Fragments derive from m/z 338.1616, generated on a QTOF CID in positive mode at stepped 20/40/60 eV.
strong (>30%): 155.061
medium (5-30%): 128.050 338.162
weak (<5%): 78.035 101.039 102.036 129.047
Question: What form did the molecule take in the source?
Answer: [M+H]+
Question: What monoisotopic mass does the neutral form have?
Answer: 337.1539
Question: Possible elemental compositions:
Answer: C18H19N5O2 (+1.3 ppm), C12H25Cl2N7 (-1.6 ppm), C18H27NOS2 (+2.7 ppm), C16H24N3O3P (-3.6 ppm), C15H23N5O2S (-8.7 ppm); 38 CHNOPSFCl formulas within 10 ppm
Question: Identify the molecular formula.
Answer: C18H19N5O2
Question: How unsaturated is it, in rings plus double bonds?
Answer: 12
Question: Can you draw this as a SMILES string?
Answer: Cc1noc(C2CN(Cc3cn4ccccc4c3C#N)CC(C)O2)n1
Question: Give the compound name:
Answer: 2-{[(2R,6R)-2-methyl-6-(3-methyl-1,2,4-oxadiazol-5-yl)morpholin-4-yl]methyl}indolizine-1-carbonitrile
